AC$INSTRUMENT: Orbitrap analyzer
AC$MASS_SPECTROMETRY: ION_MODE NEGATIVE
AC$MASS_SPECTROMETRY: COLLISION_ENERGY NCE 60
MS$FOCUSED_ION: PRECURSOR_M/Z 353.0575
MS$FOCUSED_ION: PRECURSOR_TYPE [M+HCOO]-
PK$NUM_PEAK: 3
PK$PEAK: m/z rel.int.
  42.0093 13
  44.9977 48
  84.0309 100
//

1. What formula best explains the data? C12H10ClFN6O
2. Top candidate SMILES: Nc1nnnn1NCc1ccc(-c2ccc(F)c(Cl)c2)o1
